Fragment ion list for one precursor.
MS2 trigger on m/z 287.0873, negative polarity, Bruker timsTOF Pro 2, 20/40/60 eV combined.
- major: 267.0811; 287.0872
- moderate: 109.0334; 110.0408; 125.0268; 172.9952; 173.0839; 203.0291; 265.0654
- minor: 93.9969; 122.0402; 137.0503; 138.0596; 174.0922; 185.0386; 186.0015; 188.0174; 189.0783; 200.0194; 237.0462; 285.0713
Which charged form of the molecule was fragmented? [M-H]-
Formula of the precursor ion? C12H16FN2O3S-
Major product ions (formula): 267.0811 C12H15N2O3S-; 237.0462 C11H11NO3S-; 203.0291 C7H8FN2O2S-; 174.0922 C11H12NO-; 173.0839 C11H11NO-; 172.9952 C6H4FNO2S-; 110.0408 C6H5FN-; 93.9969 CH4NO2S-
Give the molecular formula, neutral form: C12H17FN2O3S
Substructures: alcohol; aniline nitrogen; sulfonamide; benzene ring; aryl fluoride
Structure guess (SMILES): CNS(=O)(=O)c1ccc(NC2CCCC2O)c(F)c1
